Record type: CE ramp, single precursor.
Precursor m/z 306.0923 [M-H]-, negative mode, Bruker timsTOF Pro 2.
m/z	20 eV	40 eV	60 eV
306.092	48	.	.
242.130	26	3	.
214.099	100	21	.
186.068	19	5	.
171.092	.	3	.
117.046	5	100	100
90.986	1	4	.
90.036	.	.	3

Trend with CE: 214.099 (C12H12N3O-) dominant early, 117.046 (C7H5N2-) dominant late.
Which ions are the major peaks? 242.130 C14H16N3O-; 214.099 C12H12N3O-; 186.068 C10H8N3O-; 117.046 C7H5N2-. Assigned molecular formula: C14H17N3O3S. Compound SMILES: CC1(C)CN(C(=O)c2n[nH]c3ccccc23)CCS1(=O)=O.
